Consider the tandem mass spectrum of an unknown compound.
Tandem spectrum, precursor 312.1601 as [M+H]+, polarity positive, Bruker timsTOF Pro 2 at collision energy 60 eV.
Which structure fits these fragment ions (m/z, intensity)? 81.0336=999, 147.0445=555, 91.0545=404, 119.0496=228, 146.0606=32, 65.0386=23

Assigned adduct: [M+H]+. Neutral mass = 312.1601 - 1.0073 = 311.1528 Da.
28 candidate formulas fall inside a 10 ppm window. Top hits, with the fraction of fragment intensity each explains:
C12H21N7OS 0.0 ppm, 100%
C16H22FNO4 -1.5 ppm, 100%
C19H21NO3 +2.2 ppm, 100%
Tie-break: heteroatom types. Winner C19H21NO3 (+2.2 ppm, RDBE 10); runner-up C12H21N7OS needs more element kinds.
Going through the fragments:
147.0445 C9H7O2+, loss of C10H15NO
146.0606 C9H8NO+, loss of C10H14O2
119.0496 C8H7O+, loss of C11H15NO2
91.0545 C7H7+, loss of C12H15NO3; benzyl/tropylium
81.0336 C5H5O+, loss of C14H17NO2
Suggested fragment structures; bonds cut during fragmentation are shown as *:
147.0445 *C(=O)c1ccc2c(c1)CCO2
119.0496 *c1ccc2c(c1)CCO2
81.0336 *Cc1ccco1
Correct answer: O=C(c1ccc2c(c1)CCO2)N(Cc1ccco1)C1CCCC1 with formula C19H21NO3
